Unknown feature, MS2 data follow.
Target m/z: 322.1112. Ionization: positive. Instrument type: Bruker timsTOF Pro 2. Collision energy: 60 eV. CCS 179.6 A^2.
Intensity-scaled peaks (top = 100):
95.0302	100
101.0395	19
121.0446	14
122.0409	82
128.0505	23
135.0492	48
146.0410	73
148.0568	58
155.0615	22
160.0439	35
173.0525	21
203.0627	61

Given [M+H]+, one obtains M = 322.1112 - 1.0073 = 321.1039 Da.
Mass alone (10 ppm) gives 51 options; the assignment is C17H12FN5O, error +4.2 ppm, RDBE 14.
Annotated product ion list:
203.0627 C11H8FN2O+, loss of C6H5N3
173.0525 C10H6FN2+, loss of C7H7N3O
160.0439 C9H5FN2+, loss of C8H8N3O
146.0410 C9H5FN+, loss of C8H8N4O
95.0302 C6H4F+, loss of C11H9N5O
Fragment-to-structure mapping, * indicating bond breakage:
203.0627 *C(=O)c1nn(-c2ccc(F)cc2)cc1C
173.0525 *c1nn(-c2ccc(F)cc2)cc1C
160.0439 *c1cn(-c2ccc(F)cc2)nc1*
95.0302 *c1ccc(F)cc1
The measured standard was N-(3-cyanopyridin-4-yl)-1-(4-fluorophenyl)-4-methyl-1H-pyrazole-3-carboxamide (C17H12FN5O), SMILES Cc1cn(-c2ccc(F)cc2)nc1C(=O)Nc1ccncc1C#N.
